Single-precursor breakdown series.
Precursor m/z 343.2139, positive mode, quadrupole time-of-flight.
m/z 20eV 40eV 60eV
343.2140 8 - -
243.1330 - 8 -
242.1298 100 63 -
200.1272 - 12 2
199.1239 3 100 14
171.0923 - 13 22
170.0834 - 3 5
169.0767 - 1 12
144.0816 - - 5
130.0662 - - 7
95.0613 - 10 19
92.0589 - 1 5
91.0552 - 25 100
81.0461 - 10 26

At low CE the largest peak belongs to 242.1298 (C14H16N3O+); by high CE, 91.0552 (C7H7+) is largest.
Question: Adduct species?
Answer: [M+H]+
Question: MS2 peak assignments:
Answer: 242.1298 C14H16N3O+, 199.1239 C13H15N2+, 95.0613 C5H7N2+, 91.0552 C7H7+, 81.0461 C4H5N2+
Question: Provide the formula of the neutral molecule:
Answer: C19H26N4O2
Question: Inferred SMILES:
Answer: CC1COCCN1C(=O)NCc1nccn1CCCc1ccccc1
